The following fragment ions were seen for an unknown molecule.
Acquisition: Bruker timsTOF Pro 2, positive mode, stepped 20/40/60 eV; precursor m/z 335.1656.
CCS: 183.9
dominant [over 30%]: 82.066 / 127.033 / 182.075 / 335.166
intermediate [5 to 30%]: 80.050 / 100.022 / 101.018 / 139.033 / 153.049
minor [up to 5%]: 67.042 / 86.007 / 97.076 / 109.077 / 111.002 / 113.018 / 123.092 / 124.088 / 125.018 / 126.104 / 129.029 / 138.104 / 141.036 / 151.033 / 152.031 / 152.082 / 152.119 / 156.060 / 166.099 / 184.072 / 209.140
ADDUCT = [M+H]+
FORMULA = C15H22N6OS
NAME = 2-[4-(1,3-thiazol-2-yl)piperazin-1-yl]-N-(1,3,5-trimethyl-1H-pyrazol-4-yl)acetamide
SMILES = Cc1nn(C)c(C)c1NC(=O)CN1CCN(c2nccs2)CC1
